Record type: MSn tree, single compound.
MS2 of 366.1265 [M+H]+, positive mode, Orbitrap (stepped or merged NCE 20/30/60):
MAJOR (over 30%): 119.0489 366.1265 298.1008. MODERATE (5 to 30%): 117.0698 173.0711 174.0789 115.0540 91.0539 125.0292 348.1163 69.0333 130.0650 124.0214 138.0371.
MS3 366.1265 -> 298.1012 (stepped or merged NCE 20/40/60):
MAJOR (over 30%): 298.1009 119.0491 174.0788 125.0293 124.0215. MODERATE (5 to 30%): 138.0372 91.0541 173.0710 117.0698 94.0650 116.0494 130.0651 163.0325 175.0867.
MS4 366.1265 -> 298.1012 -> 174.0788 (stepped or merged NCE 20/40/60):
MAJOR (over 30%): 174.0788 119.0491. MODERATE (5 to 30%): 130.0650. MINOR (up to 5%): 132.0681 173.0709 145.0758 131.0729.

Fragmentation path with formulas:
C20H20N3O2S+ -(C4H4O)-> C16H16N3OS+ -(C6H6NS)-> C10H10N2O+
FORMULA: C20H19N3O2S
SMILES: Cc1ccccc1-c1nnc(CSc2ccc(NC(=O)C3CC3)cc2)o1
NAME: N-[4-({[5-(2-METHYLPHENYL)-1,3,4-OXADIAZOL-2-YL]METHYL}SULFANYL)PHENYL]CYCLOPROPANECARBOXAMIDE
